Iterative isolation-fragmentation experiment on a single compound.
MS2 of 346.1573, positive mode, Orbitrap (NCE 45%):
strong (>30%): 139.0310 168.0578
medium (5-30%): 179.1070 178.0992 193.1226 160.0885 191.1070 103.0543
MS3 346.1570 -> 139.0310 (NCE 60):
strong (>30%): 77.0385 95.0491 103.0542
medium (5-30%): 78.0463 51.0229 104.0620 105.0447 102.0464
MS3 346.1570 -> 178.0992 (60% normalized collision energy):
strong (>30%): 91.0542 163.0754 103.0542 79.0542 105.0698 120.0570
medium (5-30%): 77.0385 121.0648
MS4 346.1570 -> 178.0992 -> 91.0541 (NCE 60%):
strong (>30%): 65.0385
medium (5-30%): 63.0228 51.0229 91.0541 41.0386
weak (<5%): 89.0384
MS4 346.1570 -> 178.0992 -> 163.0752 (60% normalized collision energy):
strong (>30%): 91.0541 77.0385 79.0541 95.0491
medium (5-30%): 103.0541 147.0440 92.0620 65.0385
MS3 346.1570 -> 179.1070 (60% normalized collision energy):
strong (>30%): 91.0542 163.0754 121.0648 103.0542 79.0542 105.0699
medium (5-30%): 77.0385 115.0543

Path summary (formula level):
C20H25ClNO2+ -(C12H17NO2)-> C8H8Cl+
C20H25ClNO2+ -(C9H10ClN)-> C11H15O2+
1. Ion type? [M+H]+
2. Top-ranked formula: C20H24ClNO2
3. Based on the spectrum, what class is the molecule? Organoheterocyclic compounds > Tetrahydroisoquinolines
4. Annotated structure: Clc1ccc(CCN2CCc3cc(OC)c(OC)cc3C2C)cc1
5. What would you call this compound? 2-[2-(4-chlorophenyl)ethyl]-6,7-dimethoxy-1-methyl-1,2,3,4-tetrahydroisoquinoline
